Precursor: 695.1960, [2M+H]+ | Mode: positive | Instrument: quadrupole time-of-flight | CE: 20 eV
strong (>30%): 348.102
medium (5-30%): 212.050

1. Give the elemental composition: C16H17N3O4S
2. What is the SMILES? COc1ccc2c(c1)OCCN(C(=O)c1csc(NC(C)=O)n1)C2
3. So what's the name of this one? N-[4-(8-methoxy-2,3,4,5-tetrahydro-1,4-benzoxazepine-4-carbonyl)-1,3-thiazol-2-yl]acetamide
